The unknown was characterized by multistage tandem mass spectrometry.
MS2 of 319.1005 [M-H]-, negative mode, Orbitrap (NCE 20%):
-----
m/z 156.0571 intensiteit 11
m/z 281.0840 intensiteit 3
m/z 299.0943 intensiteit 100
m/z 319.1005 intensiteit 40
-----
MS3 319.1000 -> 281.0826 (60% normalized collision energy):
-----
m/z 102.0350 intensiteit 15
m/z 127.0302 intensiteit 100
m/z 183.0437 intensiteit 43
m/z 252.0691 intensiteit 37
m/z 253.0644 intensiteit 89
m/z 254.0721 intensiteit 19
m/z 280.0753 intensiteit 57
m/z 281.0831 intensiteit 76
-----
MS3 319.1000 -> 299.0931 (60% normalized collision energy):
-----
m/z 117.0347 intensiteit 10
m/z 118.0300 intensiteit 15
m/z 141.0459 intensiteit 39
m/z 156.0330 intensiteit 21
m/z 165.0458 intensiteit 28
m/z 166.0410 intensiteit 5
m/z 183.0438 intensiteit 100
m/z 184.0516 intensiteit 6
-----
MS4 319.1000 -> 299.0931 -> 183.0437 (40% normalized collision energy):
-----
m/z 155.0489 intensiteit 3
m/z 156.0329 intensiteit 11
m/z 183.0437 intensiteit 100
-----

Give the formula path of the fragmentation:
C18H12FN4O- -(FH3O)-> C18H9N4-
C18H12FN4O- -(FH)-> C18H11N4O- -(C8H6N)-> C10H5N3O-
- Identify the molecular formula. C18H13FN4O
- Give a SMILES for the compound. Cc1c(C#N)cccc1C(=O)Nc1cn[nH]c1-c1ccccc1F
- Compound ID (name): 3-cyano-N-[3-(2-fluorophenyl)-1H-pyrazol-4-yl]-2-methylbenzamide
